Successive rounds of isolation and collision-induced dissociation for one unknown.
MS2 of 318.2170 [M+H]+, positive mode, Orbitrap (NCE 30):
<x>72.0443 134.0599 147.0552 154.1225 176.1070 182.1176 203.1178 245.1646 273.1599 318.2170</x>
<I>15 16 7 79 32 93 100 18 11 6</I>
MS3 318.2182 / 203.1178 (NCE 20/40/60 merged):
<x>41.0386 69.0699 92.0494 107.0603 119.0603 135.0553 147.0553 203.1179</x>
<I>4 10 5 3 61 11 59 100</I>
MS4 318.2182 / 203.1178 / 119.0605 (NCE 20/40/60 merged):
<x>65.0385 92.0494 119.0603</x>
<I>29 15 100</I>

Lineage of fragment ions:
C18H28N3O2+, minus C6H13NO gives C12H15N2O+, minus C5H8O gives C7H7N2+
formula	C18H27N3O2
smiles	CC(C)c1cncc(NC(=O)C2CCC(C(=O)N(C)C)CC2)c1
